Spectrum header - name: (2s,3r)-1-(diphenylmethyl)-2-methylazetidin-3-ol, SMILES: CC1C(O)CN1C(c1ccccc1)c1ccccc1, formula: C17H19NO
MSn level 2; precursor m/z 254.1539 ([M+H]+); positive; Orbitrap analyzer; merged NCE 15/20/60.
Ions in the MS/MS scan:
130.065 5 C9H8N+
152.062 25
165.070 24 C13H9+
166.077 8 C13H10+
167.085 100 C13H11+
236.143 16 C17H18N+
254.154 4 C17H20NO+
